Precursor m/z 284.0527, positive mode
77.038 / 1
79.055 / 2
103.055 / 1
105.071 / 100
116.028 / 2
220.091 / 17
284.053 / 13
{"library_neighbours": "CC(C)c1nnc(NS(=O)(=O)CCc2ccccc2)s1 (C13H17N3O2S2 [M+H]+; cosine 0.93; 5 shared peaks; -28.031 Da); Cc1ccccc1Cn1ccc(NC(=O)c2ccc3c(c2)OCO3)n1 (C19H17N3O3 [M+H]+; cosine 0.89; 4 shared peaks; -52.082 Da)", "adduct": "[M+H]+", "candidate_formulas": "C19H9NS (-0.5 ppm), C9H7F2N7S (+0.9 ppm), C8H14NO8P (-1.0 ppm), C11H13N3O2S2 (+1.8 ppm), C10H18ClNO2S2 (-4.7 ppm); 45 CHNOPSFCl formulas within 10 ppm", "formula": "C11H13N3O2S2", "precursor_ion": "C11H14N3O2S2+", "rdbe": "7", "smiles": "Cc1nnc(NS(=O)(=O)CCc2ccccc2)s1", "instrument": "Bruker timsTOF Pro 2", "collision_energy": "20 eV", "ccs": "154.6"}
